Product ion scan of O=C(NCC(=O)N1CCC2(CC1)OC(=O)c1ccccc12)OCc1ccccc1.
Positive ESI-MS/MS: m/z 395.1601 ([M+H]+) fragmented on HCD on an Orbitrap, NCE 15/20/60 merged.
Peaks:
[65.038]=24 C5H5+
[91.054]=1000 C7H7+
[120.081]=116 C8H10N+
[204.102]=230 C12H14NO2+
[351.170]=499 C21H23N2O3+
